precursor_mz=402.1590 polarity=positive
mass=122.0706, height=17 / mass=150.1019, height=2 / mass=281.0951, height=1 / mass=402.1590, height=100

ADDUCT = [M+H]+
CANDIDATE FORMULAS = C11H27N7O5S2 (+0.5 ppm), C15H27F3N3O2PS (+0.9 ppm), C19H23N5O3S (-1.1 ppm), C14H26F2N3O6P (-2.5 ppm), C13H25ClF5N3O3 (+3.1 ppm); 60 CHNOPSFCl formulas within 5 ppm
FORMULA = C19H23N5O3S
FRAGMENTS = 122.0706 C6H8N3+
GROUPS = lactam, tertiary amine, sulfonamide, benzene ring, piperazine, pyrimidine
SMILES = O=C1c2ccccc2S(=O)(=O)N1CCCCN1CCN(c2ncccn2)CC1
NAME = Ipsapirone
INSTRUMENT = Orbitrap ID-X
COLLISION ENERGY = NCE 20%
